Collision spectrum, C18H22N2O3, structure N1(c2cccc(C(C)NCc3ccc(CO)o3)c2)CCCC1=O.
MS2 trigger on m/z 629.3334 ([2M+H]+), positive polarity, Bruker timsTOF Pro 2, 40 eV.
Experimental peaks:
STRONG (> 30 %):
188.1075 [C12H14NO+]; 297.1611 [C18H21N2O2+]; 111.0448 [C6H7O2+]; 110.0607 [C6H8NO+]
WEAK (≤ 5 %):
83.0497 [C5H7O+]; 205.1340 [C12H17N2O+]
Ion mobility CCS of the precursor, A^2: 240.7
